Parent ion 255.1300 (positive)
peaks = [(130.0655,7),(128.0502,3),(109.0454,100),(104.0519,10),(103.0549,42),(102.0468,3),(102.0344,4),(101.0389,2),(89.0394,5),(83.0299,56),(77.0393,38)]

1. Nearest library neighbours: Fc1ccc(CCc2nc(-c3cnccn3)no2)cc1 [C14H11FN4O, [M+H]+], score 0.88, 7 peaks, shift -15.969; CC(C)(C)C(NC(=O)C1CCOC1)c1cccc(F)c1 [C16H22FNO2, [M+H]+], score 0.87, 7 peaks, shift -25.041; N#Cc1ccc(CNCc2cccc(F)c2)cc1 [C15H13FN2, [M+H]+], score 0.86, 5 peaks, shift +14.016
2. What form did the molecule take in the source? [M+H]+
3. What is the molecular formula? C16H15FN2
4. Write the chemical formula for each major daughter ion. 130.0655 C9H8N+, 109.0454 C7H6F+, 104.0519 C7H6N+, 103.0549 C8H7+, 77.0393 C6H5+
5. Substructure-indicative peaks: 109.0454 = fluorobenzyl; 77.0393 = phenyl
6. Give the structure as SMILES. c1cc(C#N)ccc1C(C)NCc1ccc(F)cc1
7. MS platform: Bruker timsTOF Pro 2
8. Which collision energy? 60 eV
